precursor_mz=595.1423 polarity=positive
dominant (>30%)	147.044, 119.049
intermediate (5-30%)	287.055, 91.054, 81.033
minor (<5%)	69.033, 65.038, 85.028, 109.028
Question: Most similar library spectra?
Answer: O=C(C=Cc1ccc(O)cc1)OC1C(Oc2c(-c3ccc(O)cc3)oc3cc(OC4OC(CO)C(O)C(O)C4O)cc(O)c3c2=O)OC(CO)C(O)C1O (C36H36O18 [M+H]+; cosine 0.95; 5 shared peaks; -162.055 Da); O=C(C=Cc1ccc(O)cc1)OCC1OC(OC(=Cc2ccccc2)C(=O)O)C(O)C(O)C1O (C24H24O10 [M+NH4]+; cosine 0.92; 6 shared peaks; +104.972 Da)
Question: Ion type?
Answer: [M+H]+
Question: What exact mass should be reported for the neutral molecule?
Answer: 594.1373
Question: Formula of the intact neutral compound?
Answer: C30H26O13
Question: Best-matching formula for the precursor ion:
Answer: C30H27O13+
Question: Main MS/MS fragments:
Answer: 287.055 C15H11O6+; 147.044 C9H7O2+; 119.049 C8H7O+
Question: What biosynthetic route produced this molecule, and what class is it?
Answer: Shikimates and Phenylpropanoids / Flavonoids
Question: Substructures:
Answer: ester, phenol, alcohol, glycoside, benzene ring
Question: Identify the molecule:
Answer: Tiliroside
Question: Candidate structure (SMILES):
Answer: O=C(C=Cc1ccc(O)cc1)OCC1OC(Oc2c(-c3ccc(O)cc3)oc3cc(O)cc(O)c3c2=O)C(O)C(O)C1O
Question: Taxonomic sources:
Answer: Quercus ilex, Phlomoides spectabilis, Pteridium aquilinum, Platanus orientalis and others
Question: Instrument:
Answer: Orbitrap ID-X
Question: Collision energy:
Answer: NCE 60
